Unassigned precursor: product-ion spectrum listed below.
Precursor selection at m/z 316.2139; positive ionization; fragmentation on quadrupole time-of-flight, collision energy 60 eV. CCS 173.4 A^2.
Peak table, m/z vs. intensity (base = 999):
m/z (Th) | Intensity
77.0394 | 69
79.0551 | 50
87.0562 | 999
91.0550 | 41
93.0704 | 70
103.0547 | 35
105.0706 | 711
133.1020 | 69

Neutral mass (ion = [M+H]+): 316.2139 - 1.0073 = 315.2066 Da.
At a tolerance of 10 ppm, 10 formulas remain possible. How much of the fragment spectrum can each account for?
C14H26FN5O2 -1.4 ppm, 98%
C17H25N5O +2.3 ppm, 100%
C15H30N3O2P -3.0 ppm, 98%
C14H29N5OS -8.4 ppm, 98%
Parsimony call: C17H25N5O (+2.3 ppm, RDBE 8) beats C14H26FN5O2, which covers the fragments equally but needs more heteroatom kinds.
Given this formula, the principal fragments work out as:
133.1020 C10H13+, loss of C7H13N5O
93.0704 C7H9+, loss of C10H17N5O
87.0562 C3H7N2O+, loss of C14H19N3
79.0551 C6H7+, loss of C11H19N5O
77.0394 C6H5+, loss of C11H21N5O; phenyl
For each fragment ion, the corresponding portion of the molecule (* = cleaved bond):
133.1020 *C(C)(C)c1cccc(C)c1
93.0704 *c1cccc(C)c1
87.0562 *CCNC(=O)N*
79.0551 *c1cccc(*)c1
Identified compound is 3-[2-(3-ethyl-4H-1,2,4-triazol-4-yl)ethyl]-1-[2-(3-methylphenyl)propan-2-yl]urea; C17H25N5O; CCc1nncn1CCNC(=O)NC(C)(C)c1cccc(C)c1
